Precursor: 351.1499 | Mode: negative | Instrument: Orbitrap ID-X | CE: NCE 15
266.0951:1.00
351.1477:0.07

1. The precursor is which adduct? [M-H]-
2. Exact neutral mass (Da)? 352.1569
3. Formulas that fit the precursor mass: C17H30Cl2O3 (-0.1 ppm), C16H24N4O3S (+0.8 ppm), C18H25ClF4 (-2.6 ppm); 27 CHNOPSFCl formulas within 5 ppm
4. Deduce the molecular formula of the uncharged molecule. C16H24N4O3S
5. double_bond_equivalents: 7
6. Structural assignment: CC(C)NC(=O)NS(=O)(=O)c1cnccc1NC1CC2CCC1C2
